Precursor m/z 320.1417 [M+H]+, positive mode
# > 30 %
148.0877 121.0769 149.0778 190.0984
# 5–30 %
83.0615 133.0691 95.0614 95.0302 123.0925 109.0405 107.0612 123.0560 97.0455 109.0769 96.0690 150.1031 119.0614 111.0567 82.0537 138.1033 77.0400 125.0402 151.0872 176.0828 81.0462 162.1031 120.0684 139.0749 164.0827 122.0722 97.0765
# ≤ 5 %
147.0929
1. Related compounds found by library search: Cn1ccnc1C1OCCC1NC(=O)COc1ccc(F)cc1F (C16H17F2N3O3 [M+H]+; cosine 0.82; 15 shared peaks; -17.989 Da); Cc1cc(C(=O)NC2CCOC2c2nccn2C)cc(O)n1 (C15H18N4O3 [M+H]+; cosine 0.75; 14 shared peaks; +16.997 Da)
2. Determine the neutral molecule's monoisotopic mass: 319.1332
3. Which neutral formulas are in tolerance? C14H23FNO4P (-1.4 ppm), C16H18FN3O3 (+3.8 ppm), C9H21N9S2 (-5.4 ppm), C11H18F5N3O2 (+7.9 ppm); 43 CHNOPSFCl formulas within 10 ppm
4. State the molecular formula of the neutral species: C16H18FN3O3
5. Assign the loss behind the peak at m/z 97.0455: C10H13N3O3
6. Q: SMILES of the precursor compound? Cn1ccnc1C1OCCC1NC(=O)COc1ccccc1F
7. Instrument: Bruker timsTOF Pro 2
8. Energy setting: 60 eV
